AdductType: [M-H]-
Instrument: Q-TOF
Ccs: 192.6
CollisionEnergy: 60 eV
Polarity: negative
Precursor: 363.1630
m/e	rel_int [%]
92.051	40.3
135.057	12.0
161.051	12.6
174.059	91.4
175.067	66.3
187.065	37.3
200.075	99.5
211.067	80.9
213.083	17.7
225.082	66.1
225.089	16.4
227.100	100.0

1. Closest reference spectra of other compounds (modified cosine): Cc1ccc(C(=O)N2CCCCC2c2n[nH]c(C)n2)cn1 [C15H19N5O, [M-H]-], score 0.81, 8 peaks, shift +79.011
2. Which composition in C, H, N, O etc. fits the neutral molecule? C21H21FN4O
3. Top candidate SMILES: Cc1ccc(C(=O)N2CCCCC2c2ncc(-c3cccc(F)c3)[nH]2)cn1
